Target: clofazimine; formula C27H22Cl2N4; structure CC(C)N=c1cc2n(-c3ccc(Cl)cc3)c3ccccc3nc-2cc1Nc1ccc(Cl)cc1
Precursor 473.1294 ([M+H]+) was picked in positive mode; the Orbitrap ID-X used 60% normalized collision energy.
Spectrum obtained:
270.104|4,278.061|14,285.114|10 <C18H13N4+>,294.080|60,304.065|12,305.069|11,319.075|7 <C18H12ClN4+>,320.085|5,321.091|9,395.107|41,404.074|16,429.069|50 <C24H15Cl2N4+>,431.084|100 <C24H17Cl2N4+>,443.085|3 <C25H17Cl2N4+>,473.130|12 <C27H23Cl2N4+>
